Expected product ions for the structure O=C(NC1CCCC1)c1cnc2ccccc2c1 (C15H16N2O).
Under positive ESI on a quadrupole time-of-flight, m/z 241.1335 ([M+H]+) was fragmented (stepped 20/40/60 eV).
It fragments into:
77.0387  56; 84.0811  21; 101.0388  51; 103.0546  62; 128.0500  346; 130.0658  289; 146.0607  74; 158.0607  302; 173.0717  273; 241.1344  1000
